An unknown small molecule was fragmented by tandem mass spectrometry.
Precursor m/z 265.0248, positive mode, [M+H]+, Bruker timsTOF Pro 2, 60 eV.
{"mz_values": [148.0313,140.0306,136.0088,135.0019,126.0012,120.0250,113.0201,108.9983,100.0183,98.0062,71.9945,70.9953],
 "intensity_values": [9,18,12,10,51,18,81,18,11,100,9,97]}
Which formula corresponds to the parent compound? C12H6F2N2OS. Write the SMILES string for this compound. Fc1ccc(F)c(Oc2ncnc3ccsc23)c1.
